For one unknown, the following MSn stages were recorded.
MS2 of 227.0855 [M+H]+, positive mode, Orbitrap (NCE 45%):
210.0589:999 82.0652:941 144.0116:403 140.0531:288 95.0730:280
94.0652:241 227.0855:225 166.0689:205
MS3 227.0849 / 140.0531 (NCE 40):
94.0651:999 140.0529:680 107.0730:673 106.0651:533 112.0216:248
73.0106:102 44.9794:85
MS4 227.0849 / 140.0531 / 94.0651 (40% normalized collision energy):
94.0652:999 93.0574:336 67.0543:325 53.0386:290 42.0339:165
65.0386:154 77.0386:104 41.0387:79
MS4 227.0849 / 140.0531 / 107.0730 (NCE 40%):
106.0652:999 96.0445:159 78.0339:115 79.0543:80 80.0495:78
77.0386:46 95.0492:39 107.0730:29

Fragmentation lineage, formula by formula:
C10H15N2O2S+, minus C3H5NO2 gives C7H10NS+, minus CH2S gives C6H8N+
C10H15N2O2S+, minus C3H5NO2 gives C7H10NS+, minus HS gives C7H9N+
Molecular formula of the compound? C10H14N2O2S. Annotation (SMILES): Cc1nc(C2CCNCC2)sc1C(=O)O.
